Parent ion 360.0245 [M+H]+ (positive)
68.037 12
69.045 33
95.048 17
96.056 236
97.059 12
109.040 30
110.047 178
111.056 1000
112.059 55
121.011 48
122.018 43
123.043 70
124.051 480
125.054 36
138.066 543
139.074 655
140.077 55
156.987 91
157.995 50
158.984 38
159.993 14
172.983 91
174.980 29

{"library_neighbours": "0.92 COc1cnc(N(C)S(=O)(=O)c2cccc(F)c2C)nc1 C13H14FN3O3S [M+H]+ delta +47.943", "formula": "C13H14ClN3O3S2", "name": "3-chloro-N-(5-methoxypyrimidin-2-yl)-N-methyl-4-(methylsulfanyl)benzene-1-sulfonamide", "smiles": "S(C)c1ccc(S(=O)(=O)N(C)c2ncc(OC)cn2)cc1Cl", "instrument": "Bruker timsTOF Pro 2", "collision_energy": "40 eV", "ccs": "178.0"}
